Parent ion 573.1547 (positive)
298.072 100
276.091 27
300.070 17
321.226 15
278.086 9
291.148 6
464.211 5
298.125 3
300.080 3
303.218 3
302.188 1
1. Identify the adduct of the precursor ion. [2M+Na]+
2. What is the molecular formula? C14H14ClN3O
3. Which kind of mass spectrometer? Bruker timsTOF Pro 2
4. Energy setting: 40 eV
5. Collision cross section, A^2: 227.5
